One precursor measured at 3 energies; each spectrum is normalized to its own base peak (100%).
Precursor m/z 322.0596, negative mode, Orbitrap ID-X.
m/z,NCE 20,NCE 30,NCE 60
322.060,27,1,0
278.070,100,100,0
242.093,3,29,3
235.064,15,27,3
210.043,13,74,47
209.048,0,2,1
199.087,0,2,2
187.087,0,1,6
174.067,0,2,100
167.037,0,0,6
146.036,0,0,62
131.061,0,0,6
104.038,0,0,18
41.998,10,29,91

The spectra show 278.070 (C13H13ClN3O2-) as the strongest signal at low energy, with 174.067 (C9H8N3O-) taking its place at high energy.
ADDUCT	[M-H]-
FORMULA	C14H14ClN3O4
SMILES	O=C1NCCN1c1cc(NC(=O)C2(C(=O)O)CC2)ccc1Cl
